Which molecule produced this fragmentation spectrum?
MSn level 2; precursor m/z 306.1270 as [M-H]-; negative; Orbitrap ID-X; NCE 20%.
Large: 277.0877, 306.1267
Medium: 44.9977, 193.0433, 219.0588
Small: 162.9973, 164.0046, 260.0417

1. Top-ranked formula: C15H21N3O2S
2. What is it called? Fabomotizole
3. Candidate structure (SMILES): C1COCCN1CCSc1nc2ccc(OCC)cc2[nH]1
